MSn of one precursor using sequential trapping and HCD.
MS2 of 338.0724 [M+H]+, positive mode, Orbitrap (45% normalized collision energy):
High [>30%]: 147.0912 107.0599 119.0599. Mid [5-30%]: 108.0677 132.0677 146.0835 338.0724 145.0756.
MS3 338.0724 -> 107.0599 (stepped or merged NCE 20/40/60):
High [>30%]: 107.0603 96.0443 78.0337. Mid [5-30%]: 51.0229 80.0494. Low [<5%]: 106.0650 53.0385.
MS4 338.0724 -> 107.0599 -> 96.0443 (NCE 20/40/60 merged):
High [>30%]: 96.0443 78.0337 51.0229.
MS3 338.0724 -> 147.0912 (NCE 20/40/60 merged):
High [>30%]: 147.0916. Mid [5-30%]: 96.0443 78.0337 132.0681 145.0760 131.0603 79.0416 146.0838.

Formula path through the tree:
C15H17ClN3O2S+ -(C9H10ClNO2S)-> C6H7N2+
C15H17ClN3O2S+ -(C6H6ClNO2S)-> C9H11N2+
Best-fit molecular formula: C15H16ClN3O2S. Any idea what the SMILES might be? O=S(=O)(NC1CCN(c2ccccn2)C1)c1cccc(Cl)c1.
